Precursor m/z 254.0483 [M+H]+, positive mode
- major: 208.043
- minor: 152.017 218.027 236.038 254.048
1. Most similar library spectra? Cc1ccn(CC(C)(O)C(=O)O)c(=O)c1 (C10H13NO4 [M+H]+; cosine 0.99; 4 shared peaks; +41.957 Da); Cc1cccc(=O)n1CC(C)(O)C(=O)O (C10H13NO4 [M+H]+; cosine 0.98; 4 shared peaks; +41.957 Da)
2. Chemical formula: C11H11NO4S
3. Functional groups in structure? carboxylic acid; alcohol; pyridine; thiophene
4. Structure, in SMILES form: c1cc2sccc2c(=O)n1CC(C)(O)C(=O)O
5. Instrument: Orbitrap ID-X
6. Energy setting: 30% (normalized)
